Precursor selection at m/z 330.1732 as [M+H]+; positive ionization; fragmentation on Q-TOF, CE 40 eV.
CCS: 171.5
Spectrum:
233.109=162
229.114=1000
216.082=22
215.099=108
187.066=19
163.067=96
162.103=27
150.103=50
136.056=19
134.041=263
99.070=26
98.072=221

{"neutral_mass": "329.1652", "precursor_ion": "C17H21FN5O+", "formula": "C17H20FN5O", "rdbe": "10", "smiles": "Cn1cnnc1CC1(O)CCCN(Cc2cc(F)ccc2C#N)C1"}
